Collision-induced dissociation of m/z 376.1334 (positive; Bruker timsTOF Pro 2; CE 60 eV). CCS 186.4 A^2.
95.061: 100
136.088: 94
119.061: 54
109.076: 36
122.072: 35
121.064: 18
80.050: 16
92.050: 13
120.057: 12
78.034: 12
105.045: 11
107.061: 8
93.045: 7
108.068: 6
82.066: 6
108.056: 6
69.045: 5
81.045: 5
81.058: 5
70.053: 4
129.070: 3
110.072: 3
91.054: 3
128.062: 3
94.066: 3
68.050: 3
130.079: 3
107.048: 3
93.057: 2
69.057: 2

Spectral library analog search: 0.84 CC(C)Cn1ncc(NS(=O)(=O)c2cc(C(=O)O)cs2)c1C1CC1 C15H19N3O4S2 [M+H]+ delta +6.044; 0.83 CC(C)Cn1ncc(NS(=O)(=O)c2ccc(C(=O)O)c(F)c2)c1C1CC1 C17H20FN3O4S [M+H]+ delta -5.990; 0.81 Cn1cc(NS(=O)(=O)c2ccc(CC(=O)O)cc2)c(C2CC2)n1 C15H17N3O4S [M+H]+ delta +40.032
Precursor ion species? [M+H]+
Monoisotopic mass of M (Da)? 375.1253
Molecular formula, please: C18H21N3O4S
Precursor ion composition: C18H22N3O4S+
Tentative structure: Cn1cc(NS(=O)(=O)c2cc(C(=O)O)cc3c2CCCC3)c(C2CC2)n1
